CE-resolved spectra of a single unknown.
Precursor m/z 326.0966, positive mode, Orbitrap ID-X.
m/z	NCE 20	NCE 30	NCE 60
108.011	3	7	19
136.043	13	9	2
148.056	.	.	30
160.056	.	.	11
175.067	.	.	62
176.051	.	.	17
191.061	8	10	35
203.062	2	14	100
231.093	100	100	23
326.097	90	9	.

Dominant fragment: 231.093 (C13H12FN2O+) at low energy, 203.062 (C11H8FN2O+) at high energy.
Question: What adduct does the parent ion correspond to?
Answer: [M+H]+
Question: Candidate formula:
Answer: C14H16FN3O3S
Question: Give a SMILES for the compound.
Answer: CS(=O)(=O)NCCCn1nc(-c2ccc(F)cc2)ccc1=O
